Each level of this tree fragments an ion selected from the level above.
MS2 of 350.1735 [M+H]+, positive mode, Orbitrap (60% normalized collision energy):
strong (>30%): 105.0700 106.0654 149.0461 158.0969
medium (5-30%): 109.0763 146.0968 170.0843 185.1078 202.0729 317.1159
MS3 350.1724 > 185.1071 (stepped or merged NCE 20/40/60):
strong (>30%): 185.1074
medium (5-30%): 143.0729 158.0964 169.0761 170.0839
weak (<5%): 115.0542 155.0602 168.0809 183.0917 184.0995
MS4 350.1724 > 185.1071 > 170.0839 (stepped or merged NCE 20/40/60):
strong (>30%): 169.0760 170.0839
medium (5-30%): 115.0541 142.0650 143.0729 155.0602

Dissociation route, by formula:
C18H20N7O+ -(C6H7N5O)-> C12H13N2+ -(CH3)-> C11H10N2+
Formula: C18H19N7O
Smiles: Cc1ccc(C)c(-n2ncc(Nc3nc4c(cnn4C)c(=O)[nH]3)c2C)c1
